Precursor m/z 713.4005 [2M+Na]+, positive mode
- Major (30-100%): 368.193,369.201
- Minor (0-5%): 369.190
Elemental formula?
C19H27N3O3
Instrument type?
Bruker timsTOF Pro 2
CE:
40 eV
Collision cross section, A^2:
261.4
